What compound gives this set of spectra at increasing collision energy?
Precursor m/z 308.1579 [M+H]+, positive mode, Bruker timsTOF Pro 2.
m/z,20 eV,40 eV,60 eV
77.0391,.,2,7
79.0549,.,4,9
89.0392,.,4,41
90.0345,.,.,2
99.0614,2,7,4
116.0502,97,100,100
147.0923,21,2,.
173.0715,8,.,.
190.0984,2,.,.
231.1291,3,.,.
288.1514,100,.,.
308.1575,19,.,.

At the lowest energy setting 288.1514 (C16H19FN3O+) is the base peak; at the highest, 116.0502 (C5H7FNO+) is.
fragments	288.1514 C16H19FN3O+, 116.0502 C5H7FNO+
formula	C16H19F2N3O
smiles	CN(Cc1ccc(C#N)cc1)C(=O)NC1CCC(F)(F)CC1
name	3-[(4-cyanophenyl)methyl]-1-(4,4-difluorocyclohexyl)-3-methylurea
